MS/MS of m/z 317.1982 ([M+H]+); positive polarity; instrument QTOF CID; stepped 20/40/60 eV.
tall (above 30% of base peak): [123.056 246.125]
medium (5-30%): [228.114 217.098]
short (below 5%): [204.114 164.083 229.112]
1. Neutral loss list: C4H9N (pyrrolidine) to 246.125
2. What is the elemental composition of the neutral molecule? C17H24N4O2
3. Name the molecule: 1,4-dimethyl-N-[2-(5-methylfuran-2-yl)-2-(pyrrolidin-1-yl)ethyl]-1H-pyrazole-3-carboxamide
4. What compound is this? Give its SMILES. Cc1ccc(C(CNC(=O)c2nn(C)cc2C)N2CCCC2)o1
